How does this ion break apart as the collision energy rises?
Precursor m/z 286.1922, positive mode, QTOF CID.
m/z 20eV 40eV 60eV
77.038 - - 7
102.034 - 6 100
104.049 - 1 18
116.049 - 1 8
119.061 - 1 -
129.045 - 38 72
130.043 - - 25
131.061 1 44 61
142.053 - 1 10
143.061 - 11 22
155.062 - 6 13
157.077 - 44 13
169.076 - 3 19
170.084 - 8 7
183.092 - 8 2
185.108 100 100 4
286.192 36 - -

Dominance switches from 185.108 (C12H13N2+) to 102.034 (C7H4N+) across the collision energy range.
ADDUCT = [M+H]+
FORMULA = C17H23N3O
SMILES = CC1CN(C2CCN(c3ccc(C#N)cc3)CC2)CCO1
